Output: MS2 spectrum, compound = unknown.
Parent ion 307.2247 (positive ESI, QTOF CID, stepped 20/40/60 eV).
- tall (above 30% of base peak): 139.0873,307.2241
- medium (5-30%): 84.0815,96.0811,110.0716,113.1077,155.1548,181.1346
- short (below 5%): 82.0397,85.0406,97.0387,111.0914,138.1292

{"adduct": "[M+H]+", "precursor_ion": "C15H27N6O+", "fragments": "155.1548 C9H19N2+, 139.0873 C7H11N2O+, 113.1077 C6H13N2+", "formula": "C15H26N6O", "smiles": "CCn1ncc(CNC(=O)N2CC(N3CCCC3)CC2C)n1"}
